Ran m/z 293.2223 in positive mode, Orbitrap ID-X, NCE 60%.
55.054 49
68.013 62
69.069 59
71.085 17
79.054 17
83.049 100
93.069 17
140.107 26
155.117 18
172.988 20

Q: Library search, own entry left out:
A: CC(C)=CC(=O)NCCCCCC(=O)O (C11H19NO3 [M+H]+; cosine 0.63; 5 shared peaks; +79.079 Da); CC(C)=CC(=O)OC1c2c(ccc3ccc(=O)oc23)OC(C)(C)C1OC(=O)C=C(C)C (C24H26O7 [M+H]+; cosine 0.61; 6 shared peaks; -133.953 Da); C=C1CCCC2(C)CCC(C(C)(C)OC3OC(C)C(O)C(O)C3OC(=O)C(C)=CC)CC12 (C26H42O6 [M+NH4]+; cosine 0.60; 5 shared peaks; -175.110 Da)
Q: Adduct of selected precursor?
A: [M+H-H2O]+
Q: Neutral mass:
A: 310.2256
Q: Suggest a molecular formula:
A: C17H30N2O3
Q: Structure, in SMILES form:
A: CCCCCC(O)CCC(=O)NNC1=CC(=O)CC(C)(C)C1
